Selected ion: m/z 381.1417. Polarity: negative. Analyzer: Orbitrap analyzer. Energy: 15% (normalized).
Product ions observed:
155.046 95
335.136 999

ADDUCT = [M+HCOO]-
FORMULA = C15H20N4O5
FRAGMENTS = 335.136 C15H19N4O5-, 155.046 C6H7N2O3-
NEUTRAL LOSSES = CH2O2 (formic acid from the adduct) to 335.136
RDBE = 8
SMILES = CNC(=O)c1ccc(OC)c(NC(=O)CNC(=O)CNC(C)=O)c1
